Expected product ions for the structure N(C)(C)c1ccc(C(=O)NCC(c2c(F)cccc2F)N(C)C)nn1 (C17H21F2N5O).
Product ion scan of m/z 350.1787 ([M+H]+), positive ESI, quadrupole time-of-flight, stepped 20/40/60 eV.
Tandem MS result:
{79.0420, 104}; {93.0451, 139}; {94.0656, 250}; {95.0622, 99}; {122.0622, 285}; {150.0668, 930}; {305.1212, 1000}; {350.1790, 206}.
CCS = 182.5
